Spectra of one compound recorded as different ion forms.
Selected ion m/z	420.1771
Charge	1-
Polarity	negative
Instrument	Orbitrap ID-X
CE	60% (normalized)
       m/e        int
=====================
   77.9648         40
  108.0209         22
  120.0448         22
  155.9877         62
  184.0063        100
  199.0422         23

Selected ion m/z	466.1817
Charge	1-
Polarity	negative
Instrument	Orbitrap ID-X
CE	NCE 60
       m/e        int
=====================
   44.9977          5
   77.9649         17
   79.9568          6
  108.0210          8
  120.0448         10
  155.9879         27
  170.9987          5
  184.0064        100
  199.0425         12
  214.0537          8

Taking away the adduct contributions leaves 421.1844 from 420.1771 as [M-H]-; 421.1835 from 466.1817 as [M+HCOO]-.
1. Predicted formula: C21H28FN3O3S
2. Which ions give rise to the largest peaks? from the [M-H]- precursor, 77.9648 NO2S-
3. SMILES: CCCOc1ccc(S(=O)(=O)NCCN2CCN(c3ccc(F)cc3)CC2)cc1
